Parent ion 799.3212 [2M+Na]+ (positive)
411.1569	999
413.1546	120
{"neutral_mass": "388.1666", "formula": "C20H25ClN4O2", "instrument": "Bruker timsTOF Pro 2", "collision_energy": "20 eV", "ccs": "270.2"}
